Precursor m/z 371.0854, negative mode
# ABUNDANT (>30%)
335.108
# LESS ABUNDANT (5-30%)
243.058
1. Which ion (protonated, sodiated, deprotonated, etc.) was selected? [M+Cl]-
2. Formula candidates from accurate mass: C15H25ClO4S (-0.6 ppm), C17H16N6S (+0.8 ppm), C16H17F5O2 (+3.4 ppm); 37 CHNOPSFCl formulas within 5 ppm
3. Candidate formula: C17H16N6S
4. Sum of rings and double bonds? 13
5. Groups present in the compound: pyridine; thiophene; pyrazole; pyrimidine
6. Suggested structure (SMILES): CCc1nc(Nc2cnn(Cc3ccccn3)c2)c2ccsc2n1
7. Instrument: Orbitrap ID-X, MSn scans merged into one pseudo-MS2
8. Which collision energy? merged NCE 15/20/40/60
